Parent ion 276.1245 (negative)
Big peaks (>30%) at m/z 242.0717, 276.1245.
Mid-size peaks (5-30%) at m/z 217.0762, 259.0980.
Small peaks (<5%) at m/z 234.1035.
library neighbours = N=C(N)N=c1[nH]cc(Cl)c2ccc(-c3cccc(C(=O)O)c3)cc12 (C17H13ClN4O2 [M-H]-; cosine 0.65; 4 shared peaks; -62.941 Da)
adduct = [M-H]-
formula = C16H15N5
fragments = 259.0980 C16H11N4-, 242.0717 C16H8N3-, 217.0762 C15H9N2-
smiles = N=C(N)c1ccc(-c2cc3ccc(C(=N)N)cc3[nH]2)cc1
name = dapi
instrument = Orbitrap ID-X
collision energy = stepped or merged NCE 20/60
